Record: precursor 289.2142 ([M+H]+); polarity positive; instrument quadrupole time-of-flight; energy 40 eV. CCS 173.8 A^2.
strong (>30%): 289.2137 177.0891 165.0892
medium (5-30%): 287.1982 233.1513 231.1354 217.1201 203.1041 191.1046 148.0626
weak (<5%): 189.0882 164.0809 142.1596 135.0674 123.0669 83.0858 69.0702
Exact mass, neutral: 288.2062. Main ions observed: 233.1513 C11H17N6+; 231.1354 C11H15N6+; 217.1201 C10H13N6+; 203.1041 C9H11N6+; 191.1046 C8H11N6+; 177.0891 C7H9N6+; 165.0892 C6H9N6+; 148.0626 C6H6N5+. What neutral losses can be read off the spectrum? C4H8 (butene) to 233.1513. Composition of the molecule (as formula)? C15H24N6. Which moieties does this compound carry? aniline nitrogen, piperidine, pyrazole, pyrimidine. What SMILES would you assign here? Cn1ncc2c(N)nc(N3CCCC(C(C)(C)C)C3)nc21. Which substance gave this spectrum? 6-(3-tert-butylpiperidin-1-yl)-1-methyl-1H-pyrazolo[3,4-d]pyrimidin-4-amine.
